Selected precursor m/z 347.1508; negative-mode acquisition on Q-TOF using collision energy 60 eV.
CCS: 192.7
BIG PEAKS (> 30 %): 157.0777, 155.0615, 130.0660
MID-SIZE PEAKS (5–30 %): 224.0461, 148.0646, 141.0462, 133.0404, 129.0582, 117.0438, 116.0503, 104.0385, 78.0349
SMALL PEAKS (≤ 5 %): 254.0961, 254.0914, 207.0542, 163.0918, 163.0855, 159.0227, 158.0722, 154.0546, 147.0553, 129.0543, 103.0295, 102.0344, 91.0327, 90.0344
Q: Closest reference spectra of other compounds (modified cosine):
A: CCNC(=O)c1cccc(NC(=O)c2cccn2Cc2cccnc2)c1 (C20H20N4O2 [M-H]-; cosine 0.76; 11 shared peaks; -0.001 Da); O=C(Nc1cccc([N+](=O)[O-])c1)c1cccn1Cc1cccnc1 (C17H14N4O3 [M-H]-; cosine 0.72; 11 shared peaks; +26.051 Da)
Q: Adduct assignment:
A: [M-H]-
Q: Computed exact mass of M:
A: 348.1586
Q: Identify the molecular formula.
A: C20H20N4O2
Q: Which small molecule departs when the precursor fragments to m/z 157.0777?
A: C10H10N2O2
Q: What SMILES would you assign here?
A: CC(=O)N(C)c1ccc(NC(=O)c2cccn2Cc2cccnc2)cc1
Q: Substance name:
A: N-[4-(N-methylacetamido)phenyl]-1-[(pyridin-3-yl)methyl]-1H-pyrrole-2-carboxamide
